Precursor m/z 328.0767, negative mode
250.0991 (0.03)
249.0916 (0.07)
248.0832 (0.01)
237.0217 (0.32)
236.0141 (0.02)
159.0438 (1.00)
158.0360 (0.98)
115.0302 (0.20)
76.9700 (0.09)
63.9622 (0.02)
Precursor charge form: [M-H]-
Possible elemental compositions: C16H12F5NO (+0.2 ppm), C8H17ClFN7O2S (+0.8 ppm), C16H15N3O3S (+1.7 ppm), C17H8FN7 (+4.4 ppm), C10H16N7O2PS (+4.8 ppm); 35 CHNOPSFCl formulas within 5 ppm
Which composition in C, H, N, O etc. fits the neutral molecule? C16H15N3O3S
Identify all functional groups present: aniline nitrogen, sulfonamide, benzene ring, pyrimidine
Predicted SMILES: CS(=O)(=O)Nc1ccc2ncn(Cc3ccccc3)c(=O)c2c1
Compound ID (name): N-(3-benzyl-4-oxo-3,4-dihydroquinazolin-6-yl)methanesulfonamide
Which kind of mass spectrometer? Orbitrap ID-X
Which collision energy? NCE 60
